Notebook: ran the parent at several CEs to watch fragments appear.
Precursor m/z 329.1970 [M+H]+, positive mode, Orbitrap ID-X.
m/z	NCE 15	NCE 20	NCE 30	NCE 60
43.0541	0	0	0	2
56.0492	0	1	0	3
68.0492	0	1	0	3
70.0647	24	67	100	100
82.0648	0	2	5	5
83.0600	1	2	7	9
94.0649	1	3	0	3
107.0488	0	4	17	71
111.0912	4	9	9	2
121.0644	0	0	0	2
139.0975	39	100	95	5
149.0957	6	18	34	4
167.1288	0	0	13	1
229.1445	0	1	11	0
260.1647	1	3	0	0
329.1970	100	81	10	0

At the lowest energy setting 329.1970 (C18H25N4O2+) is the base peak; at the highest, 70.0647 (C4H8N+) is.
{"formula": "C18H24N4O2", "smiles": "n1nccn1C1CCN(C(=O)CCc2ccc(OCCC)cc2)C1"}
